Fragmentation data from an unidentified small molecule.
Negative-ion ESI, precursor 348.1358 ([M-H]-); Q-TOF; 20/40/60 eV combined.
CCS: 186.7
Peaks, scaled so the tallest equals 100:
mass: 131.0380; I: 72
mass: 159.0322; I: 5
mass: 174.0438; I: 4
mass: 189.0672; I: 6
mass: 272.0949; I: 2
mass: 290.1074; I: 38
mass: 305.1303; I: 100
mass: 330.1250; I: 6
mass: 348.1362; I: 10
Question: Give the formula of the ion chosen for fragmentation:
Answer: C20H18N3O3-
Question: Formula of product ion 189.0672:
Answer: C10H9N2O2-
Question: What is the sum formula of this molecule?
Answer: C20H19N3O3
Question: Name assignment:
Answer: 2-(6-methoxy-1H-indole-2-carbonyl)-1,2,3,4-tetrahydroisoquinoline-1-carboxamide
Question: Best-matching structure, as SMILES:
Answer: COc1ccc2cc(C(=O)N3CCc4ccccc4C3C(N)=O)[nH]c2c1
